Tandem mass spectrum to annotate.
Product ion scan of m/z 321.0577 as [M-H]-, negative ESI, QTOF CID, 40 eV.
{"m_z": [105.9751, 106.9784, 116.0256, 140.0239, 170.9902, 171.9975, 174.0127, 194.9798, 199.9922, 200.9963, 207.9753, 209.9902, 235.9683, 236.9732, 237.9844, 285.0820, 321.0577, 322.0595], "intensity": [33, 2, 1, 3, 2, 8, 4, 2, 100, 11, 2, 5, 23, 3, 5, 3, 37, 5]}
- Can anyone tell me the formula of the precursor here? C14H14ClN4OS-
- Assigned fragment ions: 235.9683 C9H3ClN3OS-, 199.9922 C9H2N3OS-, 171.9975 C8H2N3S-
- Molecular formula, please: C14H15ClN4OS
- Key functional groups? urea, piperidine, thiophene, pyrimidine, aryl chloride
- Which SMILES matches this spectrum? O=C(Nc1cnc(-c2ccc(Cl)s2)nc1)N1CCCCC1
